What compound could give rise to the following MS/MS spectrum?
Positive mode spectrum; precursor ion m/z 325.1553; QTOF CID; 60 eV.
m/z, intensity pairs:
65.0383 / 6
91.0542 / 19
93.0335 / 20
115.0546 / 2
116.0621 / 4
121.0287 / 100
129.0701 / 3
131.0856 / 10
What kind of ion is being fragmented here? [M+H]+. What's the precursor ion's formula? C19H21N2O3+. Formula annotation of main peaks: 121.0287 C7H5O2+, 93.0335 C6H5O+, 91.0542 C7H7+. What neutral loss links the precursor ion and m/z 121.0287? C12H16N2O. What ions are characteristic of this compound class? 91.0542 = benzyl/tropylium. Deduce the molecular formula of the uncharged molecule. C19H20N2O3. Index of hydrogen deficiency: 11. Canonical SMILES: NC(=O)COc1ccccc1C(=O)NC1CCc2ccccc2C1.
